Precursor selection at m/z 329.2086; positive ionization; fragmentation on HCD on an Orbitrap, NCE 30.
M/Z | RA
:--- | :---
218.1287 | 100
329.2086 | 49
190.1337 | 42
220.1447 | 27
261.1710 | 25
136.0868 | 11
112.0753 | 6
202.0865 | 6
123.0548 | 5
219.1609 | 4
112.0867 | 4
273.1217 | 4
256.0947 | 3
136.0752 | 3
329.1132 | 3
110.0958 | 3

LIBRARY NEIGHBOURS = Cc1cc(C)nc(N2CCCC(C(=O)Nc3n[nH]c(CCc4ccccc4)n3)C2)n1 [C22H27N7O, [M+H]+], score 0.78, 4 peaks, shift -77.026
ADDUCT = [M+H]+
NEUTRAL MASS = 328.2012
FORMULA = C17H24N6O
PRECURSOR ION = C17H25N6O+
SMILES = Cc1cc(C)nc(N2CCC(C(=O)NCCn3cccn3)CC2)n1
